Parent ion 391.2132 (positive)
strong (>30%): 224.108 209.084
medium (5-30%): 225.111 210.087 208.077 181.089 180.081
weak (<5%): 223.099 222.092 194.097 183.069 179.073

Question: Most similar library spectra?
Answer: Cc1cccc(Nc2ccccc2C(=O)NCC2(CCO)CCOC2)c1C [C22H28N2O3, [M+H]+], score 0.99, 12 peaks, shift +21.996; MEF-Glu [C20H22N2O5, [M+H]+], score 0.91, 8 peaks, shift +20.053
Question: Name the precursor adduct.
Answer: [M+H]+
Question: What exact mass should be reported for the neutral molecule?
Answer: 390.2056
Question: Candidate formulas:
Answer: C23H26N4O2 (+0.9 ppm), C14H33Cl2FN6O (-4.5 ppm), C23H31FO2S (+7.8 ppm), C12H32ClFN8OS (-8.5 ppm), C18H32ClFN4S (+10.0 ppm); 76 CHNOPSFCl formulas within 10 ppm
Question: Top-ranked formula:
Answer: C23H26N4O2
Question: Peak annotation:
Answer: 224.108 C15H14NO+; 223.099 C13H11N4+; 222.092 C15H12NO+; 209.084 C12H9N4+; 208.077 C14H10NO+; 181.089 C13H11N+; 180.081 C13H10N+
Question: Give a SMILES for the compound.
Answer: Cc1cccc(Nc2ccccc2C(=O)N2CCOC(Cn3cccn3)C2)c1C
Question: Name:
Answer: 2,3-dimethyl-N-(2-{2-[(1H-pyrazol-1-yl)methyl]morpholine-4-carbonyl}phenyl)aniline
Question: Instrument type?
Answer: Bruker timsTOF Pro 2
Question: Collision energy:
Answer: 60 eV
Question: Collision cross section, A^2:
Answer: 185.2
